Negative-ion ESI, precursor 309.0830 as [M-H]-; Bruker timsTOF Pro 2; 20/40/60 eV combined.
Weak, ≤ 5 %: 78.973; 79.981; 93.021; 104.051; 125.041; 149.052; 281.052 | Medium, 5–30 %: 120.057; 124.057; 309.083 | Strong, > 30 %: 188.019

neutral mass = 310.0900
precursor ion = C13H14FN4O2S-
fragments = 281.052 C11H10FN4O2S-, 188.019 C7H7FNO2S-, 120.057 C6H6N3-
neutral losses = C2H4 (ethylene) to 281.052
formula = C13H15FN4O2S
rdbe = 8
groups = sulfonamide; benzene ring; aryl fluoride
smiles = Cc1cc(F)cc(S(=O)(=O)NC2(c3nnc[nH]3)CCC2)c1
name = 3-fluoro-5-methyl-N-[1-(4H-1,2,4-triazol-3-yl)cyclobutyl]benzene-1-sulfonamide
